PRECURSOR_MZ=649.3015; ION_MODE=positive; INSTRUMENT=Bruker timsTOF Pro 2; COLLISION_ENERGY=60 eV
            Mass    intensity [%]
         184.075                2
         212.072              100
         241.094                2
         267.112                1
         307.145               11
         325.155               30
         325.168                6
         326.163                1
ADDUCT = [2M+H]+
PRECURSOR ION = C38H41N4O6+
FORMULA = C19H20N2O3
RDBE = 11
SMILES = COc1ccc(C(=O)N2CC(O)C3(CC3)C2)cc1-c1ccccn1
